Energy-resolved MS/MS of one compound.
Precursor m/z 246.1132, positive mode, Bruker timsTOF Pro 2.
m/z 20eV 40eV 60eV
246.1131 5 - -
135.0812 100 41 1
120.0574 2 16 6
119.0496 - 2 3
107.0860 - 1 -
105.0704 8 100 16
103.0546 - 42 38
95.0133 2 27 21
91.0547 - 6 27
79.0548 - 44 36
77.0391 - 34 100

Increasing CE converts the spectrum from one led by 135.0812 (C9H11O+) to one led by 77.0391 (C6H5+).
Which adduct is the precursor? [M+H]+. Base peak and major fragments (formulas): 135.0812 C9H11O+, 120.0574 C8H8O+, 105.0704 C8H9+, 103.0546 C8H7+, 95.0133 C5H3O2+, 91.0547 C7H7+, 79.0548 C6H7+, 77.0391 C6H5+. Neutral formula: C14H15NO3. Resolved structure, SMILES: COc1ccccc1CCNC(=O)c1ccco1.
